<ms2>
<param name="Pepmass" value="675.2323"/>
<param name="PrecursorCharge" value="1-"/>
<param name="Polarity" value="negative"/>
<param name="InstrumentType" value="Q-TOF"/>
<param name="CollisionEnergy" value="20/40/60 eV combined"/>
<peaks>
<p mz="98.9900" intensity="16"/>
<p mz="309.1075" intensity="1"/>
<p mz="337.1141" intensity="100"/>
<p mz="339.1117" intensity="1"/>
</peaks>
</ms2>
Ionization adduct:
[2M-H]-
Provide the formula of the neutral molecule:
C18H18N4OS
Peak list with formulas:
337.1141 C18H17N4OS-
Proposed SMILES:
CCc1cccc(NC(=O)c2ccc(CSc3nnc[nH]3)cc2)c1
